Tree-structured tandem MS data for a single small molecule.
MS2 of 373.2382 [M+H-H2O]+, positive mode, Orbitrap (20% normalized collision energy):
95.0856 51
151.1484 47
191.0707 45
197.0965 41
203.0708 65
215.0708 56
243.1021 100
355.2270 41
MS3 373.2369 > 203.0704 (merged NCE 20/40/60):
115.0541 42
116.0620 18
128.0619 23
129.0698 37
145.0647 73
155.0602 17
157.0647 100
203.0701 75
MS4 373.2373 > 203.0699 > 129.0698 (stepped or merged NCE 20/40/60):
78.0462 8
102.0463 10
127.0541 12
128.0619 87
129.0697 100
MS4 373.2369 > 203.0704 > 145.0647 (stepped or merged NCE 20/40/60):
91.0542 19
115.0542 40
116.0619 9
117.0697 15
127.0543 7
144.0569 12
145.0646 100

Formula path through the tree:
C23H33O4+ -(C11H22O)-> C12H11O3+ -(C2H2O3)-> C10H9+
C23H33O4+ -(C11H22O)-> C12H11O3+ -(C2H2O2)-> C10H9O+
FORMULA: C23H34O5
CLASS: Benzenoids > Benzene and substituted derivatives > Phenoxyacetic acid derivatives
SMILES: CCCCCC(O)CCC1C(O)CC2Cc3c(cccc3OCC(=O)O)CC21
NAME: Treprostinil
